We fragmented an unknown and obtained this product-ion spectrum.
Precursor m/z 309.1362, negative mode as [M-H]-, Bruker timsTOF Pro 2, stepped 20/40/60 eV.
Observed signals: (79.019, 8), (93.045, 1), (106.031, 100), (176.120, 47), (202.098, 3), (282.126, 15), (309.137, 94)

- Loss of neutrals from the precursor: CHN (hydrogen cyanide) to 282.126
- Formula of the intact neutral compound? C17H18N4O2
- Translate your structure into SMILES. C(#N)c1cc(C(=O)Nc2ncc3c(n2)CCC(C)(C)C3)c(C)o1
- Proper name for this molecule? 5-cyano-N-(6,6-dimethyl-5,6,7,8-tetrahydroquinazolin-2-yl)-2-methylfuran-3-carboxamide
